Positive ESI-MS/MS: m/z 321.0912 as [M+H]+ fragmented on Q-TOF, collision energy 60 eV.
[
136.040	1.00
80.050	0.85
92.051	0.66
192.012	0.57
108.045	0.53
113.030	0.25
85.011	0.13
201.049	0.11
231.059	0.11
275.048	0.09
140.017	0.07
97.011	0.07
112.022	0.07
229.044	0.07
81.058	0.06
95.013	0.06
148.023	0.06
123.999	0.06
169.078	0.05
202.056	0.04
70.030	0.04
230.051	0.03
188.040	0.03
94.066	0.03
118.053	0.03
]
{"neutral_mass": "320.0831", "formula": "C15H16N2O4S", "smiles": "CCOC(=O)c1sc(NC(=O)c2c[nH]c(C)cc2=O)cc1C"}
